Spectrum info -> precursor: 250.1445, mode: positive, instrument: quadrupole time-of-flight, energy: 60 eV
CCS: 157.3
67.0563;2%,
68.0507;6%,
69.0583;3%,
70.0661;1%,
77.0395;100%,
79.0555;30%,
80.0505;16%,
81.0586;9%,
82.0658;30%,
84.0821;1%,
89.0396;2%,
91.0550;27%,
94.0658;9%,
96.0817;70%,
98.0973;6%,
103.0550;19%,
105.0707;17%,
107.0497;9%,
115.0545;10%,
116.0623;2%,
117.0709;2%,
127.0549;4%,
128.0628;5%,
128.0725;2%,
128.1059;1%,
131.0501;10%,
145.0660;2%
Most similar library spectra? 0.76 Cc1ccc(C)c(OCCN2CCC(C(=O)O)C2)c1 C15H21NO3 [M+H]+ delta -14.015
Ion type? [M+H]+
Which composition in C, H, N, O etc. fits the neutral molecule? C14H19NO3
Assign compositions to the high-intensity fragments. 96.0817 C6H10N+; 79.0555 C6H7+; 77.0395 C6H5+
Structure, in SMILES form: COC(=O)CN1CCCC1COc1ccccc1
